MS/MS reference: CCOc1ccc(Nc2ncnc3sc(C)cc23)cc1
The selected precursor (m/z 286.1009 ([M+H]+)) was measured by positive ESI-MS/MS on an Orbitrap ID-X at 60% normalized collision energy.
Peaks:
M (5 to 30%) at m/z 108.0442; 257.0616.
S (over 30%) at m/z 109.0520; 124.0213; 149.0166; 228.0590; 229.0667; 258.0694.
